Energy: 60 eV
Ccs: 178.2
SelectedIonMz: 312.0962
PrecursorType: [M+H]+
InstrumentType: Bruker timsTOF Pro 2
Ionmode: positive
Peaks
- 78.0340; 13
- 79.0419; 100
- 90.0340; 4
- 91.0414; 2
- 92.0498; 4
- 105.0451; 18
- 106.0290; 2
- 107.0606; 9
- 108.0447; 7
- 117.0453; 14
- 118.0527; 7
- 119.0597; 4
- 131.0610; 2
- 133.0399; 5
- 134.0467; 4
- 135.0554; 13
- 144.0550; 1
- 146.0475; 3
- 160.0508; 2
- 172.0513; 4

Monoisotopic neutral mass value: 311.0882. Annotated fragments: 135.0554 C7H7N2O+, 117.0453 C7H5N2+, 105.0451 C6H5N2+, 79.0419 C5H5N+, 78.0340 C5H4N+. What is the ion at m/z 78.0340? C5H4N+. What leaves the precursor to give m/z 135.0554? C7H6F3NO. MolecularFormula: C14H12F3N3O2. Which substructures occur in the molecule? amide; pyridine; trifluoromethyl. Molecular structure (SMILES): c1ncccc1-c1nc(C(=O)NC2(CC(F)(F)F)CC2)co1. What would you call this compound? 2-(pyridin-3-yl)-N-[1-(2,2,2-trifluoroethyl)cyclopropyl]-1,3-oxazole-4-carboxamide.
